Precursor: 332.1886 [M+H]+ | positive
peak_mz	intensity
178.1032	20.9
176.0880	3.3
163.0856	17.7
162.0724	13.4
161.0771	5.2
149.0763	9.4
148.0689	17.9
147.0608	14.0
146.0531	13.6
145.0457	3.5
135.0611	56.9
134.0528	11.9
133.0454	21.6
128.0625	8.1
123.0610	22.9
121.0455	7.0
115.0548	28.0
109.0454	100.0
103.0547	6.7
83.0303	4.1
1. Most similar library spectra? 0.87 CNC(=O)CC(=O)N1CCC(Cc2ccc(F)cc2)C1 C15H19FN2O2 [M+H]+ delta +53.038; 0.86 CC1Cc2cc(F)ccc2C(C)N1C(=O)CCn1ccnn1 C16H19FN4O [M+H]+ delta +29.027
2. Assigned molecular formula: C17H22FN5O
3. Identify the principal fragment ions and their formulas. 135.0611 C9H8F+; 123.0610 C8H8F+; 109.0454 C7H6F+
4. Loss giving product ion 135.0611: C8H15N5O
5. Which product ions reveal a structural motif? 109.0454 = fluorobenzyl
6. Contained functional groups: urea, benzene ring, pyrrolidine, aryl fluoride
7. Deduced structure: CCn1cc(CNC(=O)N2CCC(C)C2c2cccc(F)c2)nn1
8. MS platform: Bruker timsTOF Pro 2
9. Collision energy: 60 eV
10. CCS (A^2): 179.9
